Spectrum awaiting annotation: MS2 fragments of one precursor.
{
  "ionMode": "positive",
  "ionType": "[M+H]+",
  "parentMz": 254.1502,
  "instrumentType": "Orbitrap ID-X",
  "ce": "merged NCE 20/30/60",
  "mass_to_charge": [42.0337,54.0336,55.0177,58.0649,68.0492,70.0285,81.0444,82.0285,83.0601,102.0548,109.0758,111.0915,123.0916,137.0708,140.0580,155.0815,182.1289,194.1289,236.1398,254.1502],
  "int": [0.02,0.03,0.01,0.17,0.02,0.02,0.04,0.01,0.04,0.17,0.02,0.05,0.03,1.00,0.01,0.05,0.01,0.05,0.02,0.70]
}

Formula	C12H19N3O3
Smiles	c1c(CC)nn(C)c1C(=O)N(CC)CCC(=O)O
